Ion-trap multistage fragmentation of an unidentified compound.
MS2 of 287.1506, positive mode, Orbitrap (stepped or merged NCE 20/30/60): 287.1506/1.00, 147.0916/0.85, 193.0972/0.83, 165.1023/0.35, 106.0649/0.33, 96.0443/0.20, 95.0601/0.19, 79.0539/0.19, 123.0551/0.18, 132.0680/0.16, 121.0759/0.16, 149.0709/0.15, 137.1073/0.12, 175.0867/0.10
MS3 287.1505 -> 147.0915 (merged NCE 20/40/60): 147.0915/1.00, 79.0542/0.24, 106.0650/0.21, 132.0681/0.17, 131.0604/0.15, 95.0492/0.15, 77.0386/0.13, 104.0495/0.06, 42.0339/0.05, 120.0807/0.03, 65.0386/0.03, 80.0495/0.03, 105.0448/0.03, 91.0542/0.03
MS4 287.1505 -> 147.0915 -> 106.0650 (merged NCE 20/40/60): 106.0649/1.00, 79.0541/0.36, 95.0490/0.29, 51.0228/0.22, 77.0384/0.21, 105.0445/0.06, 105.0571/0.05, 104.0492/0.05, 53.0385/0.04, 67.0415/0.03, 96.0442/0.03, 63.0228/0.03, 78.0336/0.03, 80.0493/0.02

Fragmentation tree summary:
C15H19N4O2+ -(C6H8N2O2)-> C9H11N2+ -(C2H3N)-> C7H8N+
adduct	[M+H]+
formula	C15H18N4O2
smiles	Cn1cc(C(=O)Nc2ccncc2)c(C2CCOCC2)n1
